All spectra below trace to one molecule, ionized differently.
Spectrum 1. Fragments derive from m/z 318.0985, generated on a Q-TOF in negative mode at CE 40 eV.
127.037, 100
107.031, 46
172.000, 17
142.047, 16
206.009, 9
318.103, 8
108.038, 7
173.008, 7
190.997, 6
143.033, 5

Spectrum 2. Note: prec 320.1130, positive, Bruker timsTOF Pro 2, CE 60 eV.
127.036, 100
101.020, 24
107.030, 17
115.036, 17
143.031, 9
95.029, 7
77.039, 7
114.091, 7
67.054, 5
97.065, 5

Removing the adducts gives 319.1058 from 318.0985 as [M-H]-; 319.1057 from 320.1130 as [M+H]+.
- What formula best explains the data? C14H19F2NO3S
- Major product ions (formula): from the [M-H]- precursor, 206.009 C7H6F2NO2S-; 173.008 C7H6FO2S-; 172.000 C7H5FO2S-; 127.037 C7H5F2-; 108.038 C7H5F-
- Please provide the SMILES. C(C)(CC1CCOC1)NS(=O)(=O)c1cc(F)c(C)cc1F
- What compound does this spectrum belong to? 2,5-difluoro-4-methyl-N-[1-(oxolan-3-yl)propan-2-yl]benzene-1-sulfonamide
